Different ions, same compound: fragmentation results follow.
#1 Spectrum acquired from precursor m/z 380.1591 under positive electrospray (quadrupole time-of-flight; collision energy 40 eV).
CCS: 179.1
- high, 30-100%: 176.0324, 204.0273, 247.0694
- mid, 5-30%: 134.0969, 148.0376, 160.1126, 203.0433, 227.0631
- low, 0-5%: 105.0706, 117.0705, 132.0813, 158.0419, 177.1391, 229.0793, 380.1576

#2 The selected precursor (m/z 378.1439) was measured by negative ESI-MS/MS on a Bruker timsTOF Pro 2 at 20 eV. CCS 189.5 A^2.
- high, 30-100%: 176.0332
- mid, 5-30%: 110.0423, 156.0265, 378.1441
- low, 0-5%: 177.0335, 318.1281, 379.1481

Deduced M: 379.1518 from 380.1591 as [M+H]+, 379.1512 from 378.1439 as [M-H]-.
FORMULA	C19H20F3N3O2
FRAGMENTS	from the [M+H]+ precursor, 247.0694 C10H10F3N2O2+; 227.0631 C10H9F2N2O2+; 204.0273 C8H5F3NO2+; 203.0433 C8H6F3N2O+; 176.0324 C7H5F3NO+
SMILES	FC(F)(F)c1ccc(=O)n(CC(=O)NCCN2CCc3ccccc3C2)c1
